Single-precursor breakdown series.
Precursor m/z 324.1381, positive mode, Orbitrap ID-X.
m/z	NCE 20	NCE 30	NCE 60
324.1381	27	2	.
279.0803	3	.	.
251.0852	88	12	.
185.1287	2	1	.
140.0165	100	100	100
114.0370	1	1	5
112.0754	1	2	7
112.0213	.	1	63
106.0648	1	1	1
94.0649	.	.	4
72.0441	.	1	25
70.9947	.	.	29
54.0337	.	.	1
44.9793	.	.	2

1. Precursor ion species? [M+H]+
2. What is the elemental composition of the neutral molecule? C15H21N3O3S
3. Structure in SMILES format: Cc1nc(C)c(C(=O)N2C(C(=O)N(C)C)CC3OCCC32)s1
